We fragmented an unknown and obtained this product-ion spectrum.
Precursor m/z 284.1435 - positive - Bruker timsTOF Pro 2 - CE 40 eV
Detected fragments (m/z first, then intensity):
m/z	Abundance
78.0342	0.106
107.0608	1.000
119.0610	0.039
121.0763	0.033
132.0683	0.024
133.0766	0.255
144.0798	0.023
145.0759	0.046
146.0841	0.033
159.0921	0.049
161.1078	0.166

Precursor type [M+H]+; M(neutral) = 284.1435 - 1.0073 = 283.1362 Da.
formula_candidates=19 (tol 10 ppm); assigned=C13H21N3O2S; error=+2.7 ppm; rdbe=5
Product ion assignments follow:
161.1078 C10H13N2+, loss of C3H9NO2S
159.0921 C10H11N2+, loss of C3H11NO2S
133.0766 C8H9N2+, loss of C5H13NO2S
107.0608 C6H7N2+, loss of C7H15NO2S
78.0342 C5H4N+, loss of C8H18N2O2S
Compound: c1cccnc1N1CCC(N(CC)S(C)(=O)=O)CC1; Formula: C13H21N3O2S
